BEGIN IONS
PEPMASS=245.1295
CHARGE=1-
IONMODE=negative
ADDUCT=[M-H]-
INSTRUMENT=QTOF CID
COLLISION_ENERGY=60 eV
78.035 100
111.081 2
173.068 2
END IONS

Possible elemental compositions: C14H18N2O2 (-0.2 ppm), C9H19ClN6 (+3.3 ppm), C13H23ClO2 (-7.6 ppm), C12H17F3N2 (+9.7 ppm); 9 CHNOPSFCl formulas within 10 ppm
Which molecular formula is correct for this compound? C14H18N2O2
Molecular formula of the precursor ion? C14H17N2O2-
Molecular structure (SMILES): C=C(C)C1OCCC1CNC(=O)c1ccncc1
So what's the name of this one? N-{[2-(prop-1-en-2-yl)oxolan-3-yl]methyl}pyridine-4-carboxamide
